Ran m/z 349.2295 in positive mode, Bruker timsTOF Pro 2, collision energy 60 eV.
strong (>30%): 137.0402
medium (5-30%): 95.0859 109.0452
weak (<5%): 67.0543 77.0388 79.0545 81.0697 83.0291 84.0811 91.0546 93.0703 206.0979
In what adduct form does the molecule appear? [M+H]+. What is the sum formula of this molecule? C20H29FN2O2. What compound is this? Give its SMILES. Cc1cccc(C(=O)NC2CCN(CC3(O)CCCCC3)CC2)c1F.
